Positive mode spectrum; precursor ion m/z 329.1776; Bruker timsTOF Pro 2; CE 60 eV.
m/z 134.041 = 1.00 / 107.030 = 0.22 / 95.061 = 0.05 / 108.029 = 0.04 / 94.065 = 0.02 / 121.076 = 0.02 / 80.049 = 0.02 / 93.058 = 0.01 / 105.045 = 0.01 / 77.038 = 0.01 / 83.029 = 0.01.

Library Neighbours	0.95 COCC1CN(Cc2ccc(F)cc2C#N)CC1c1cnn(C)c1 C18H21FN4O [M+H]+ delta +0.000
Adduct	[M+H]+
Formula	C18H21FN4O
Smiles	n1(C)cc(C2CN(Cc3cc(C#N)ccc3F)CC2COC)cn1
Name	4-fluoro-3-{[(3S,4R)-3-(methoxymethyl)-4-(1-methyl-1H-pyrazol-4-yl)pyrrolidin-1-yl]methyl}benzonitrile
